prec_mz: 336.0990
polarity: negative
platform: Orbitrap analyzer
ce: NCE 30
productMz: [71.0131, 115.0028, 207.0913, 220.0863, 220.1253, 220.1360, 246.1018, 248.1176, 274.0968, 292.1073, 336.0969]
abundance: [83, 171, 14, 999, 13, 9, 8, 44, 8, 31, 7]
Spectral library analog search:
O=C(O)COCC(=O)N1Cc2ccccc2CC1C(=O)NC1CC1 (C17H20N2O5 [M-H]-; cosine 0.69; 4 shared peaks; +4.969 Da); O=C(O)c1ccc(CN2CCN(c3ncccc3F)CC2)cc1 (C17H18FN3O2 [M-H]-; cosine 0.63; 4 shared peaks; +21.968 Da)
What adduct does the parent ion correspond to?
[M-H]-
Formula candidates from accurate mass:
C18H15N3O4 (+0.1 ppm), C13H18F3N3O2S (-2.7 ppm), C9H21ClFN3O7 (+3.2 ppm), C11H17F6N3S (+4.6 ppm), C11H12FN9O3 (+4.6 ppm); 34 CHNOPSFCl formulas within 5 ppm
What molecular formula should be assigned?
C18H15N3O4
Give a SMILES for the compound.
O=C(O)CC(Nc1nc(-c2ccccc2)nc2ccccc12)C(=O)O
